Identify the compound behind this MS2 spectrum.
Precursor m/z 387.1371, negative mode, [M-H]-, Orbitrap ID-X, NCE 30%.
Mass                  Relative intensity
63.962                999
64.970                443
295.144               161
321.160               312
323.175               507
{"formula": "C20H24N2O4S", "smiles": "COc1ccc(CCC(=O)Nc2ccc(N3CCCCS3(=O)=O)cc2)cc1"}
